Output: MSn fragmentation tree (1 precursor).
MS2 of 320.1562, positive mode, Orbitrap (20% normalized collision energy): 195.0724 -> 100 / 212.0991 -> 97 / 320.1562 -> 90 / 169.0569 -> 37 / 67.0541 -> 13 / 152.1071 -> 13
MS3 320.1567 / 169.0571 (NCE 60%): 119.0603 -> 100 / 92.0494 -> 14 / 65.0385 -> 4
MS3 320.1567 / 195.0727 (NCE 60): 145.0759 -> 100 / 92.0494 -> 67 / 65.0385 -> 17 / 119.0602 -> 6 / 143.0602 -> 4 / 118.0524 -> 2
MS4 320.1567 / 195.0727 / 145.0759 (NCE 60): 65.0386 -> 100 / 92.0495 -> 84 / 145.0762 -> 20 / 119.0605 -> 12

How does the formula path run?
C17H20F2N3O+, minus C9H13NO gives C8H7F2N2+
C17H20F2N3O+, minus C7H11NO gives C10H9F2N2+, minus CF2 gives C9H9N2+
1. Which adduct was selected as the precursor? [M+H]+
2. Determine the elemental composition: C17H19F2N3O
3. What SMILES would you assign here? C1CC=CC1CC(=O)NC(C)c1nc2ccccc2n1C(F)F
